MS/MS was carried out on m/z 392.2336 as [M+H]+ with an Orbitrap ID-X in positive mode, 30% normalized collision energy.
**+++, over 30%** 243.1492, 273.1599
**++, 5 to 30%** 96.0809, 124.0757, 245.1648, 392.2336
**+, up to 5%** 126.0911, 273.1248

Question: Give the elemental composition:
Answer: C24H29N3O2
Question: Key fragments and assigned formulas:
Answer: 273.1599 C16H21N2O2+, 245.1648 C15H21N2O+, 243.1492 C15H19N2O+, 126.0911 C7H12NO+, 124.0757 C7H10NO+, 96.0809 C6H10N+
Question: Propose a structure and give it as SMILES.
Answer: Cc1cc(C)cc(NC(=O)CN2CCC(C(=O)N3CCc4ccccc43)CC2)c1
